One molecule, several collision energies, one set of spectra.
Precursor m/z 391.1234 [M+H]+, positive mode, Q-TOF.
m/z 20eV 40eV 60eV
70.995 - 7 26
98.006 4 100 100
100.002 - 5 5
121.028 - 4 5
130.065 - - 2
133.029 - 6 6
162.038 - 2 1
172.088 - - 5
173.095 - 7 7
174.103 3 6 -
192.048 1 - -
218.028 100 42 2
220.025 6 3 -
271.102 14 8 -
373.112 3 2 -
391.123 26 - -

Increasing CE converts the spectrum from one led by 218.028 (C11H8NO2S+) to one led by 98.006 (C4H4NS+).
Top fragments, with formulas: 271.102 C14H15N4S+, 218.028 C11H8NO2S+, 98.006 C4H4NS+. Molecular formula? C21H18N4O2S. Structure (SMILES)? Cc1cn(-c2ccccc2)nc1NC(=O)c1ccccc1OCc1cscn1.
